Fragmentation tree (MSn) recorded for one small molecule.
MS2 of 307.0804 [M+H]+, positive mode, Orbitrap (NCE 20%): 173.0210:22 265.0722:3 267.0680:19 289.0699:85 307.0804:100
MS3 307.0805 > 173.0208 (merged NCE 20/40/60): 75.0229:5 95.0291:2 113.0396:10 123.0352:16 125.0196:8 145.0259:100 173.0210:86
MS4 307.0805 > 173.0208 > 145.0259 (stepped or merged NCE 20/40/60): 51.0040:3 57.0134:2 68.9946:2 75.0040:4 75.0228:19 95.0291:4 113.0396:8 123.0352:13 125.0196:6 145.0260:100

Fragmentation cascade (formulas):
C14H10F3N4O+ -(C6H6N4)-> C8H4F3O+ -(CO)-> C7H4F3+
{"formula": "C14H9F3N4O", "smiles": "O=C(Nc1cccn2ncnc12)c1ccccc1C(F)(F)F", "name": "N-{[1,2,4]TRIAZOLO[1,5-A]PYRIDIN-8-YL}-2-(TRIFLUOROMETHYL)BENZAMIDE"}
